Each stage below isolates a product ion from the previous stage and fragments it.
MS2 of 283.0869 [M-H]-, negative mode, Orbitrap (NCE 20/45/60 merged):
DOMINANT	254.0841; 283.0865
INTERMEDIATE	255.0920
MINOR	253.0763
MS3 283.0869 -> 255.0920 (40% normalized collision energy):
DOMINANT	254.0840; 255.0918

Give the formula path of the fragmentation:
C19H11N2O- -(CO)-> C18H11N2-
Suggest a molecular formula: C19H12N2O
Assigned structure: O=Cc1c2[nH]c3ccccc3c2cc2[nH]c3ccccc3c12
Name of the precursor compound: FICZ
